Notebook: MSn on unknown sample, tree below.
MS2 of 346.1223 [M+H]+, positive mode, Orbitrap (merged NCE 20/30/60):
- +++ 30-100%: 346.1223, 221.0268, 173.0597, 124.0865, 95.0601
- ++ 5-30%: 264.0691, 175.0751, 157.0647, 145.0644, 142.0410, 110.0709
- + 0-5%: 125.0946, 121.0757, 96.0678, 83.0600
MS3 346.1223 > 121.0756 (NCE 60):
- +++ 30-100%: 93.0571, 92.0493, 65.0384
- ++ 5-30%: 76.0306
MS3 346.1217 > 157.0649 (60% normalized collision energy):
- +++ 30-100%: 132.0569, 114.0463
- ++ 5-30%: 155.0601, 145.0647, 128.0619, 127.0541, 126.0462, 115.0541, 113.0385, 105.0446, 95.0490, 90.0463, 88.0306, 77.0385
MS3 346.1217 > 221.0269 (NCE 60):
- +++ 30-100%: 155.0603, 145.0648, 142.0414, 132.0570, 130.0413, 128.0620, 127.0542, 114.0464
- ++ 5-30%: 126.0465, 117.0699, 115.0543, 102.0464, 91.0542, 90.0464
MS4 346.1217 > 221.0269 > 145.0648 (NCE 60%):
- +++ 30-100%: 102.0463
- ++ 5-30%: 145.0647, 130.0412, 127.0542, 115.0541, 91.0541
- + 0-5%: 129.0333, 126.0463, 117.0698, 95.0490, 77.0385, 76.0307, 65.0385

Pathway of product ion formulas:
C17H20N3O3S+ -(C6H11N3O2S)-> C11H9O+
C17H20N3O3S+ -(C6H11N3)-> C11H9O3S+ -(CO2S)-> C10H9O+
Formula	C17H19N3O3S
Smiles	COc1ccc(S(=O)(=O)N(C)Cc2cnn(C)c2)c2ccccc12
